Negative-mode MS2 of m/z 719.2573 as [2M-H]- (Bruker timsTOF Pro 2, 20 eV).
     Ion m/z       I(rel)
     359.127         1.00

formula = C18H20N2O6
fragments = 359.127 C18H19N2O6-
